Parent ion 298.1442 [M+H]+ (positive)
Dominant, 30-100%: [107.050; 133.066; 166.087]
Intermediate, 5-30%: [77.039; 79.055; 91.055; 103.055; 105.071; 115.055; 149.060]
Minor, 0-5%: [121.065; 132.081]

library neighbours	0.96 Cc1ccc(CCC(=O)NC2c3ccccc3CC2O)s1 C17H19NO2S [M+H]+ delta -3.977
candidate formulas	C18H19NO3 (+1.4 ppm), C9H24N5O2PS (-6.4 ppm), C11H24FN3OS2 (+8.2 ppm); 27 CHNOPSFCl formulas within 10 ppm
formula	C18H19NO3
precursor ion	C18H20NO3+
fragments	166.087 C9H12NO2+; 133.066 C9H9O+; 107.050 C7H7O+; 105.071 C8H9+; 77.039 C6H5+
smiles	O=C(CCc1ccc(O)cc1)NC1c2ccccc2CC1O
instrument	Bruker timsTOF Pro 2
collision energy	20/40/60 eV combined
ccs	165.7
